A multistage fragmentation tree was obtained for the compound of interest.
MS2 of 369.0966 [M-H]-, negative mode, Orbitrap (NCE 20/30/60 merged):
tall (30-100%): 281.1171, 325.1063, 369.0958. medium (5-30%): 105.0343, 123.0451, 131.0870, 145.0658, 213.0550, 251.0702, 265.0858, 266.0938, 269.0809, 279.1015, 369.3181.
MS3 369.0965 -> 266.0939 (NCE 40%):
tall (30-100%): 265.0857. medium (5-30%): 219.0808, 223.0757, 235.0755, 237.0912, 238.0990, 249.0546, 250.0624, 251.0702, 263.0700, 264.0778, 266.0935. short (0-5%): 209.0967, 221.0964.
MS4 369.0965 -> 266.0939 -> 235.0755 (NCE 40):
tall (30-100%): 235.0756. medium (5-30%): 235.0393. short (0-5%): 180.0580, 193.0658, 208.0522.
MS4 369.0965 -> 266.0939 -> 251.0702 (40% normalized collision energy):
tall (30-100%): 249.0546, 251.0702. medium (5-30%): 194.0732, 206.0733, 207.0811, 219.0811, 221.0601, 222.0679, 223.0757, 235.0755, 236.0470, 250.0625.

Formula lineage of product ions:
C20H17O7- -(C3H3O4)-> C17H14O3- -(CH3O)-> C16H11O2-
C20H17O7- -(C3H3O4)-> C17H14O3- -(CH3)-> C16H11O3-
What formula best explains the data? C20H18O7. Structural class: Depsides and depsidones. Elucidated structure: CC=C(C)c1c2c(c(C)c(O)c1C(=O)O)OC(=O)c1c(C)cc(O)cc1O2. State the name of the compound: aspergillusidone A.
